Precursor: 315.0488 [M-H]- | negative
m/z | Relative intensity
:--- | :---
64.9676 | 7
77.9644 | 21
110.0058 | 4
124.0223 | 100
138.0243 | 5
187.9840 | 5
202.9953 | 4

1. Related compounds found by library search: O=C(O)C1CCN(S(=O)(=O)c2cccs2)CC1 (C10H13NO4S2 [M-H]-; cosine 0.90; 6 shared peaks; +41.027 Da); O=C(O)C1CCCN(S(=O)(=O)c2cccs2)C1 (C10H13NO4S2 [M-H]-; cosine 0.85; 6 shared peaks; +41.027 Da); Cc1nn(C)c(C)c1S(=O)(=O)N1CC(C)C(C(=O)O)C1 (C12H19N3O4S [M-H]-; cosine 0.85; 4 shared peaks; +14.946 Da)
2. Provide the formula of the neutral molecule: C12H16N2O4S2
3. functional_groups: carboxylic acid, sulfonamide, piperidine, thiazole
4. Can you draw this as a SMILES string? O=C(O)C1CCCN(S(=O)(=O)c2cnc(C3CC3)s2)C1
5. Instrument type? Bruker timsTOF Pro 2
6. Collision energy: 60 eV
7. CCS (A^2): 186.1
